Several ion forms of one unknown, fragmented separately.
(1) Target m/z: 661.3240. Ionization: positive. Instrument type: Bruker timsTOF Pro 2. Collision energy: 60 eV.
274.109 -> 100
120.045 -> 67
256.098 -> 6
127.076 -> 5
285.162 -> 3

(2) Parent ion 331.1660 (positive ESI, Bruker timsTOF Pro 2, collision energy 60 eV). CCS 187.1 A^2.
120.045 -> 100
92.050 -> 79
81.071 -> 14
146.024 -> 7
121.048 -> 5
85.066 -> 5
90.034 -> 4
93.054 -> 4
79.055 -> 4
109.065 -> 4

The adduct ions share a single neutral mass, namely 330.1584 from 661.3240 as [2M+H]+; 330.1587 from 331.1660 as [M+H]+.
1. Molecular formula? C18H22N2O4
2. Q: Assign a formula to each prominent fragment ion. from the [M+H]+ precursor, 146.024 C8H4NO2+, 120.045 C7H6NO+, 92.050 C6H6N+, 85.066 C5H9O+, 81.071 C6H9+
3. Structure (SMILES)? O=C(CC1(C(=O)O)CCCC1)Nc1ccc(C(=O)NC2CC2)cc1
